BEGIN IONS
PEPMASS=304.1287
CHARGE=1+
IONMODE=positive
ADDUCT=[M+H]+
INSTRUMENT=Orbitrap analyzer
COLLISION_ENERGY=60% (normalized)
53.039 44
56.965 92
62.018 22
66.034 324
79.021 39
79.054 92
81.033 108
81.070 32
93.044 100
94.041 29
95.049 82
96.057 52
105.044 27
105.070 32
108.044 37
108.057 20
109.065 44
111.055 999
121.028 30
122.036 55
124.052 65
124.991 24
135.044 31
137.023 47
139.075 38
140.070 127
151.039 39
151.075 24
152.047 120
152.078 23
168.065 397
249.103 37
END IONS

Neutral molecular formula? C15H17N3O4
Substructures: amide; methoxy; benzene ring
Which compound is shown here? 6-Methyl-N-(3,4,5-trimethoxyphenyl)pyrazine-2-carboxamide
Candidate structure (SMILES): COc1cc(NC(=O)c2cncc(C)n2)cc(OC)c1OC
